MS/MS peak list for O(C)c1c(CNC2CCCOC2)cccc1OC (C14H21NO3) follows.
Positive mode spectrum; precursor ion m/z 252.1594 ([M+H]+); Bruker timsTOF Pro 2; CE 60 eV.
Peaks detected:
{"mzs": [77.039, 78.047, 91.055, 105.034, 135.045],
 "intensities": [7, 6, 41, 5, 100],
 "ann": ["C6H5+", "C6H6+", "C7H7+", "C7H5O+", "C8H7O2+"]}
